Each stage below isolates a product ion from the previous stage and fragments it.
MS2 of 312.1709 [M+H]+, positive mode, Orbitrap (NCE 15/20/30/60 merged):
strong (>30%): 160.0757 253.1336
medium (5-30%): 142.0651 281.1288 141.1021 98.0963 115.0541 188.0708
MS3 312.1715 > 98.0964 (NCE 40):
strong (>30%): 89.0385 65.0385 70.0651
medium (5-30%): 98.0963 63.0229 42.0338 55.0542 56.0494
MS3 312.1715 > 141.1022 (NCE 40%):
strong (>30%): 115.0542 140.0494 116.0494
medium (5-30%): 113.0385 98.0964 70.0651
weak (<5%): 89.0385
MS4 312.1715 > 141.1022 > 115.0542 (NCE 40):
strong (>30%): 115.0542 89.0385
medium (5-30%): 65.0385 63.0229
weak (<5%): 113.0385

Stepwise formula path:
C18H22N3O2+ -(C12H10N2O2)-> C6H12N+
C18H22N3O2+ -(C11H9NO)-> C7H13N2O+
1. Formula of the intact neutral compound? C18H21N3O2
2. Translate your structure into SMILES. CNC(=O)C1(NC(=O)c2cc(C)c3ccccc3n2)CCCC1
